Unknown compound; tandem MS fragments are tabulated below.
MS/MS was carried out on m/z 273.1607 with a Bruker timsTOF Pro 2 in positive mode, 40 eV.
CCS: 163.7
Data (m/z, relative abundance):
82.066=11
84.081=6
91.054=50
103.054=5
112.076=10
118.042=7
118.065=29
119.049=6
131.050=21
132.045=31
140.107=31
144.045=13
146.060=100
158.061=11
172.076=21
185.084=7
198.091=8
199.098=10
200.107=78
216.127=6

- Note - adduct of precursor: [M+H-CH3OH]+
- Anyone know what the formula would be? C17H24N2O3
- Write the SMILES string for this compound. CCC(=O)NC1CCN(C(=O)C(OC)c2ccccc2)CC1
